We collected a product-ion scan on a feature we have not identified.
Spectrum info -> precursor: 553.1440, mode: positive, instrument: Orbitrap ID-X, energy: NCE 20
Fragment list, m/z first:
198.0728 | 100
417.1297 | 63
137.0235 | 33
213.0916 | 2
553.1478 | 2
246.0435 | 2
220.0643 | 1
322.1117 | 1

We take [M+H]+, so the intact neutral weighs 553.1440 - 1.0073 = 552.1367 Da.
Accurate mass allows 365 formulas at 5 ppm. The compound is C28H23ClF2N4O4 (-1.6 ppm, 18 rings plus double bonds).
So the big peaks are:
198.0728 C10H10F2NO+, loss of C18H14ClN3O3
137.0235 C7H5O3+, loss of C21H19ClF2N4O
Substructure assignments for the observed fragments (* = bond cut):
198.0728 *Cc1ccc(CNC(=O)C(F)F)cc1
137.0235 *C(=O)c1ccc(O)cc1O
Record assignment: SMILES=Cc1cnc(Cl)nc1-c1ccc(N(Cc2ccc(CNC(=O)C(F)F)cc2)C(=O)c2ccc(O)cc2O)cc1; formula=C28H23ClF2N4O4
